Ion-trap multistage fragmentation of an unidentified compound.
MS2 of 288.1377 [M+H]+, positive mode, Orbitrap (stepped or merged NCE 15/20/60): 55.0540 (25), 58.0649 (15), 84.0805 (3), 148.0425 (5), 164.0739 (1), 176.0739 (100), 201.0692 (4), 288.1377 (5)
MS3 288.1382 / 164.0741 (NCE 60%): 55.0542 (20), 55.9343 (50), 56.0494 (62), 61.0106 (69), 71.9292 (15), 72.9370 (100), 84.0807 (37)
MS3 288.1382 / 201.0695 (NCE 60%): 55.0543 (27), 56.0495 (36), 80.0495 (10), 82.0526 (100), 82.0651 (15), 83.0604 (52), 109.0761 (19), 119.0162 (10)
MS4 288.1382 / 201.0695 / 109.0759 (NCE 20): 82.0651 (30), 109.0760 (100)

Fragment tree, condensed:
C12H22N3O3S+, minus C6H8N2O gives C6H14NO2S+
Formula: C12H21N3O3S. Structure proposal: CCCc1nc(CN(CC)C2CCS(=O)(=O)C2)no1.
